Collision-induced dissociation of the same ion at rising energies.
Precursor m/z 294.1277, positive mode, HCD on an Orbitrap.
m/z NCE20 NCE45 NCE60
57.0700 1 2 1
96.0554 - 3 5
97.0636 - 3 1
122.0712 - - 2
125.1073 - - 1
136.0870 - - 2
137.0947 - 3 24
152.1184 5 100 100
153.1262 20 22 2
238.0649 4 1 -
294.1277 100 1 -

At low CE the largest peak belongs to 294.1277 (C14H20N3O2S+); by high CE, 152.1184 (C8H14N3+) is largest.
The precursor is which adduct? [M+H]+
State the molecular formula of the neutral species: C14H19N3O2S
What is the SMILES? Cn1nc(C(C)(C)C)cc1NS(=O)(=O)c1ccccc1
